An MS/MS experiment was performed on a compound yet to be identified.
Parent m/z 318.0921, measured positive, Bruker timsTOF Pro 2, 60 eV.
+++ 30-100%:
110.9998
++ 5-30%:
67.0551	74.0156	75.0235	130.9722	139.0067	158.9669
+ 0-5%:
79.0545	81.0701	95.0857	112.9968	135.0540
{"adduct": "[M+H-H2O]+", "formula": "C14H22ClNO4S", "smiles": "CC(C)(C)C(O)CC(CO)NS(=O)(=O)c1ccccc1Cl"}
